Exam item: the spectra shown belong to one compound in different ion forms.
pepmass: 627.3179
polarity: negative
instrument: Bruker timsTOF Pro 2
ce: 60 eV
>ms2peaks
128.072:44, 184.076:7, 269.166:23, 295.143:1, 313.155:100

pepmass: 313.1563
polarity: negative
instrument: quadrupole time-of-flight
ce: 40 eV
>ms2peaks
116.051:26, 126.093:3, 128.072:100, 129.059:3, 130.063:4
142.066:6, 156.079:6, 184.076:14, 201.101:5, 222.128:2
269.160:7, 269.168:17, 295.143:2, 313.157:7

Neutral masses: 314.1626 from 627.3179 as [2M-H]-, 314.1636 from 313.1563 as [M-H]-.
Which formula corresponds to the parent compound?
C18H22N2O3
Annotate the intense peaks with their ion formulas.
from the [2M-H]- precursor, 313.155 C18H21N2O3-, 269.166 C17H21N2O-, 184.076 C12H10NO-, 128.072 C6H10NO2-
Resolved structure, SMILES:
c1ccc2c(CCCC(=O)N3CCC(C(=O)O)CC3)c[nH]c2c1
